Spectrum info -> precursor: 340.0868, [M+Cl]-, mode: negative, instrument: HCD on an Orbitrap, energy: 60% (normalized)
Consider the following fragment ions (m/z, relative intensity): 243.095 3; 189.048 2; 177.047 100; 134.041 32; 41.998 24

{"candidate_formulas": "C15H16FN3O3 (-0.6 ppm), C11H15N9S (+0.9 ppm), C18H15N3O2 (+3.2 ppm), C9H22Cl2FN5O (-3.8 ppm); 19 CHNOPSFCl formulas within 5 ppm", "formula": "C15H16FN3O3", "diagnostic_ions": "41.998 = cyanate", "groups": "amide, alcohol, benzene ring, indole, piperidine, aryl fluoride", "smiles": "NC(=O)C1(O)CCN(C(=O)c2cc3c(F)cccc3[nH]2)CC1"}
